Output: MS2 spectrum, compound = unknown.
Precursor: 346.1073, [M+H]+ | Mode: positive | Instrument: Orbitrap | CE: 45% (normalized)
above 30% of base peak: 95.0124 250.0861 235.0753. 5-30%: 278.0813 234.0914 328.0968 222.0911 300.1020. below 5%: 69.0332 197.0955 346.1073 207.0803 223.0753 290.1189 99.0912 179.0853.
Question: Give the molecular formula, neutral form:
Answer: C21H15NO4
Question: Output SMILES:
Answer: Cc1cc(NC(=O)c2ccco2)ccc1-c1cc2ccccc2oc1=O
